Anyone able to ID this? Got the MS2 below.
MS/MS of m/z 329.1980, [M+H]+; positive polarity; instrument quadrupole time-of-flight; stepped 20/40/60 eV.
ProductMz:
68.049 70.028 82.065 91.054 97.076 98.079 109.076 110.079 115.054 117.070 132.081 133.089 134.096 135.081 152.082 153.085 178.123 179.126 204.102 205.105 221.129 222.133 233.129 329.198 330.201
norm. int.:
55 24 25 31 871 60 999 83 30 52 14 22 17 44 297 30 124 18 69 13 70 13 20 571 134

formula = C18H24N4O2
smiles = Cc1n[nH]c(C)c1CNC(=O)N1CCOC(C)(c2ccccc2)C1
